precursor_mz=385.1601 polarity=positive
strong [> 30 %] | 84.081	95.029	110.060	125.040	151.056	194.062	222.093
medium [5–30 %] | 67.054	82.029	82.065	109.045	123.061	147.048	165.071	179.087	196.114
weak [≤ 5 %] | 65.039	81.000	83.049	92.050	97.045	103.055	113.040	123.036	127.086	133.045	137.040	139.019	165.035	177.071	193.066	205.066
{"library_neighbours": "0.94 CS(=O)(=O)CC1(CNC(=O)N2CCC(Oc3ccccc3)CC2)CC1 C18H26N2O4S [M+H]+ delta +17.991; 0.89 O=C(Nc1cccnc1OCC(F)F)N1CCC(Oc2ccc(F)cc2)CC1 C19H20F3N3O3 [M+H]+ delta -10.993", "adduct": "[M+H]+", "neutral_mass": "384.1519", "formula": "C18H25FN2O4S", "smiles": "O=S(C)(=O)CC1(CNC(=O)N2CCC(Oc3ccc(F)cc3)CC2)CC1", "instrument": "Bruker timsTOF Pro 2", "collision_energy": "40 eV", "ccs": "193.8"}
